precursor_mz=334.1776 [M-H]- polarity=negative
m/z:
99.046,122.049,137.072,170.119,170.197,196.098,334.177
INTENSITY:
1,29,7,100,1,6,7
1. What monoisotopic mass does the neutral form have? 335.1845
2. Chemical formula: C17H25N3O4
3. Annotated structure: COc1ncc(C)cc1NC(=O)NC(C)C1CC(C(=O)O)C1(C)C
4. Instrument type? Bruker timsTOF Pro 2
5. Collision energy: 20/40/60 eV combined
6. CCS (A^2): 187.6
